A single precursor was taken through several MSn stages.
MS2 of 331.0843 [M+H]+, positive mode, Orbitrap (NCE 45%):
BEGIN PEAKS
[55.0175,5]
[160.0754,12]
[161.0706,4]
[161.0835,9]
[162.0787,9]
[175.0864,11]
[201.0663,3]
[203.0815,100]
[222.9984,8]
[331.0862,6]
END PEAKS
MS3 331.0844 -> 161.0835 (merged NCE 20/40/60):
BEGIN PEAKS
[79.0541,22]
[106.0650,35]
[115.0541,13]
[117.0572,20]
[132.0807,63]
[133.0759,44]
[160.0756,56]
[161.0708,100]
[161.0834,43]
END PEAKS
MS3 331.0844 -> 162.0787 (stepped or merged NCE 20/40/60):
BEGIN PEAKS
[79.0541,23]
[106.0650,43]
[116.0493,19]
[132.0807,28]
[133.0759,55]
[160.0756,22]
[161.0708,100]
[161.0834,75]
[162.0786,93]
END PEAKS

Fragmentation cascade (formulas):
C17H16ClN2O3+ -(C8H6ClO2)-> C9H10N2O+
Give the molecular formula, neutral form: C17H15ClN2O3. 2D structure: O=C(COc1ccc(Cl)cc1)Nc1ccc2c(c1)CCC(=O)N2. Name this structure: 2-(4-chlorophenoxy)-N-(2-oxo-1,2,3,4-tetrahydroquinolin-6-yl)acetamide.
